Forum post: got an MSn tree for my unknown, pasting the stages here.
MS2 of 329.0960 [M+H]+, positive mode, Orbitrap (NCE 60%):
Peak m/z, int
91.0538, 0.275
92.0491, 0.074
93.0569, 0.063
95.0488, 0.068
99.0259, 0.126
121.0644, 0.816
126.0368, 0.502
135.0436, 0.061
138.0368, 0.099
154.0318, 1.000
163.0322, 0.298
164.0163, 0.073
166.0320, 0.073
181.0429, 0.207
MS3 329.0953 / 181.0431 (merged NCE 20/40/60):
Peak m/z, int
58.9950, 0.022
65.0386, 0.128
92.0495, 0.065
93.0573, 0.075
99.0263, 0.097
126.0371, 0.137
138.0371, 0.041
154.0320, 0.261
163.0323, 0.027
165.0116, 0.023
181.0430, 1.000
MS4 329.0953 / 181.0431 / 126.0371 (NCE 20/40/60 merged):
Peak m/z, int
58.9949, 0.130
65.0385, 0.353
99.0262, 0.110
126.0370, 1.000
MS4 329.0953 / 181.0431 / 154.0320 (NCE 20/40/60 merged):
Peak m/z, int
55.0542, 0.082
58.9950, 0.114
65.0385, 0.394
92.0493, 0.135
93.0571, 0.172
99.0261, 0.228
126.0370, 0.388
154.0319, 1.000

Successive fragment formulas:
C17H17N2O3S+, minus C9H8O2 gives C8H9N2OS+, minus C2HNO gives C6H8NS+
C17H17N2O3S+, minus C9H8O2 gives C8H9N2OS+, minus CHN gives C7H8NOS+
1. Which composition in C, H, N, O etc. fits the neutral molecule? C17H16N2O3S
2. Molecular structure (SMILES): COc1cccc(C(=O)Cn2cnc3sc(C)c(C)c3c2=O)c1
